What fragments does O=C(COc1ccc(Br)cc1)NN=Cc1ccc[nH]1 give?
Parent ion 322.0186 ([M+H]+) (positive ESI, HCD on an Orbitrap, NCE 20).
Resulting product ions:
**abundant [>30%]** 122.0709 [C6H8N3+], 151.0737 [C7H9N3O+], 322.0188 [C13H13BrN3O2+]
**less abundant [5-30%]** 92.0365 [C5H4N2+], 93.0444 [C5H5N2+], 110.0709 [C5H8N3+], 120.0440 [C7H6NO+], 150.0659 [C7H8N3O+]
